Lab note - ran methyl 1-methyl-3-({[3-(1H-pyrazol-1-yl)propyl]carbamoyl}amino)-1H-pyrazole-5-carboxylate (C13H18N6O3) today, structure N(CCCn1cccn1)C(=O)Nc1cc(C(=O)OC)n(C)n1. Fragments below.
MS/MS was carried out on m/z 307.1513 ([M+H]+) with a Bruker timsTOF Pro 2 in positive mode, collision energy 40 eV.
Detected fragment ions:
182.057, 100
109.077, 53
156.077, 34
110.075, 8
81.046, 8
152.083, 7
123.044, 6
97.064, 6
124.051, 5
150.031, 4
239.115, 2
138.067, 2
CCS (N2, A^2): 173.2
